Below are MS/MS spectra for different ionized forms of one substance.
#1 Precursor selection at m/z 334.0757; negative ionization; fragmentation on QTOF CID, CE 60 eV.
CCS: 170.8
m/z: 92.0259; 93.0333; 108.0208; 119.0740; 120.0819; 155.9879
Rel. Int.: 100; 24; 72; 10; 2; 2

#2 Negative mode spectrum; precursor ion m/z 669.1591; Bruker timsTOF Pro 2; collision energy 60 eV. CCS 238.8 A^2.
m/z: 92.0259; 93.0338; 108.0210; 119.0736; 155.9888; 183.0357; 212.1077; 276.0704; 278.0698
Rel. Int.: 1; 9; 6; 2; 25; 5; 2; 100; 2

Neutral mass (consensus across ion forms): 335.0830 from 334.0757 as [M-H]-, 335.0832 from 669.1591 as [2M-H]-
Q: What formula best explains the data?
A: C16H17NO5S
Q: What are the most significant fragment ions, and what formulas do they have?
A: from the [M-H]- precursor, 119.0740 C8H9N-; 93.0333 C6H5O-; 92.0259 C6H4O-
Q: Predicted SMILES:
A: Cc1ccc(NS(=O)(=O)c2ccc(OCC(=O)O)cc2)cc1C
